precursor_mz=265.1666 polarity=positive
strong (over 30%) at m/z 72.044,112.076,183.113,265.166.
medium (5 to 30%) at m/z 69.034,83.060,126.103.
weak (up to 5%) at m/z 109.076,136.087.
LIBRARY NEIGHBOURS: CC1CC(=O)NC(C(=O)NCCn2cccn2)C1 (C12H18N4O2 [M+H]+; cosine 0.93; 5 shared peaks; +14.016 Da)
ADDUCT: [M+H]+
CANDIDATE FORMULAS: C10H21FN4O3 (-1.7 ppm), C13H20N4O2 (+2.6 ppm), C8H21ClN8 (+5.9 ppm), C12H24O6 (+7.7 ppm); 7 CHNOPSFCl formulas within 10 ppm
FORMULA: C13H20N4O2
FRAGMENTS: 183.113 C9H15N2O2+, 126.103 C6H12N3+, 112.076 C6H10NO+, 83.060 C4H7N2+, 72.044 C3H6NO+, 69.034 C4H5O+
NAME: (2S,4S)-4-methyl-N-[2-(4-methyl-1H-pyrazol-1-yl)ethyl]-6-oxopiperidine-2-carboxamide
SMILES: Cc1cnn(CCNC(=O)C2CC(C)CC(=O)N2)c1
INSTRUMENT: Bruker timsTOF Pro 2
COLLISION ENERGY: 20/40/60 eV combined
CCS: 166.9
